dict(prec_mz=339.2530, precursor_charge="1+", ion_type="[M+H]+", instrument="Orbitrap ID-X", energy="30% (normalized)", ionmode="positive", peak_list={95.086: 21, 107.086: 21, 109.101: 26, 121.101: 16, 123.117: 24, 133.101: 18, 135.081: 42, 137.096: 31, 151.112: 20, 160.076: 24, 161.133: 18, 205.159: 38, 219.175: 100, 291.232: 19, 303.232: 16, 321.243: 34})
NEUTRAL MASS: 338.2457
CANDIDATE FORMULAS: C20H34O4 (0.0 ppm), C13H34N6O2S (-2.0 ppm), C15H35ClN4O2 (+2.6 ppm), C14H35N4O3P (+3.1 ppm); 10 CHNOPSFCl formulas within 5 ppm
FORMULA: C20H34O4
NEUTRAL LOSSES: H2O (water) to 321.243
SMILES: CC1=CC(=O)C2C(C)(C)CCCC2(C)C1CCC(C)(O)C(O)CO
